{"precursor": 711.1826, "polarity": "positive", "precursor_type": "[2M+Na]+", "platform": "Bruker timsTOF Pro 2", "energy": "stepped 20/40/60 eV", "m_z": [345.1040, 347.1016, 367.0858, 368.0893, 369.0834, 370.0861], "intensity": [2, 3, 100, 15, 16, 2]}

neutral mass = 344.0961
formula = C15H21ClN2O3S
